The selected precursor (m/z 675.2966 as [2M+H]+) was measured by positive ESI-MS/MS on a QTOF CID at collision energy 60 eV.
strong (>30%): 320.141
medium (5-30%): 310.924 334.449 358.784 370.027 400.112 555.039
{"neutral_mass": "337.1445", "formula": "C18H24ClNO3", "fragments": "320.141 C18H23ClNO2+", "groups": "amide, alcohol, benzene ring, pyrrolidine, aryl chloride", "smiles": "O=C(CC1CCOCC1)N1CCC(O)(Cc2cccc(Cl)c2)C1", "name": "1-{3-[(3-chlorophenyl)methyl]-3-hydroxypyrrolidin-1-yl}-2-(oxan-4-yl)ethan-1-one"}
